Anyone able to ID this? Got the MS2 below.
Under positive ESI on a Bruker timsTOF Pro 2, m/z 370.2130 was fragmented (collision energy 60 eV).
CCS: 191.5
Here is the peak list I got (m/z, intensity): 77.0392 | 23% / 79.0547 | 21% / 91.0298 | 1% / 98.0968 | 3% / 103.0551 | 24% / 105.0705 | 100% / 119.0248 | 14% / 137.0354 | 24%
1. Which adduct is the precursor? [M+H]+
2. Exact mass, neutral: 369.2052
3. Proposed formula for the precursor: C21H28N3O3+
4. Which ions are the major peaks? 137.0354 C6H5N2O2+; 105.0705 C8H9+; 103.0551 C8H7+; 79.0547 C6H7+; 77.0392 C6H5+
5. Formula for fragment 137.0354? C6H5N2O2+
6. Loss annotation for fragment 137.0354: C15H23NO
7. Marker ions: 77.0392 = phenyl
8. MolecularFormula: C21H27N3O3
9. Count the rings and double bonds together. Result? 10
10. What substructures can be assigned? methoxy; urea; benzene ring; pyridine; piperidine
11. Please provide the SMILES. COCC1CCCN(C(=O)Nc2ccc(OCCc3ccccc3)nc2)C1
